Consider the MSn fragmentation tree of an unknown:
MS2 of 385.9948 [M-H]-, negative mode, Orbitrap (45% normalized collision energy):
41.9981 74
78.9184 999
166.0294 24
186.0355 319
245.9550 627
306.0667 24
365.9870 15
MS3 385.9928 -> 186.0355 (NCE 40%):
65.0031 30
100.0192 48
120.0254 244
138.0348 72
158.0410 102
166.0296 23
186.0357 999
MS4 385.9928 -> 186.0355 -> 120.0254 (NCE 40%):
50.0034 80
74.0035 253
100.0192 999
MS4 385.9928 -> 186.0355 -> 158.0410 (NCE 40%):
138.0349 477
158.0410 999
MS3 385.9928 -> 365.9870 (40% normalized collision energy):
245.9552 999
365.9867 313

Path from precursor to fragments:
C17H10BrFN3O2- -(FH)-> C17H9BrN3O2-
1. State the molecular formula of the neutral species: C17H11BrFN3O2
2. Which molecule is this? ERK5-IN-2
3. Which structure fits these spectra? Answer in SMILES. c1cncc(NC(=O)c2cc(C(=O)c3c(F)cccc3Br)c[nH]2)c1
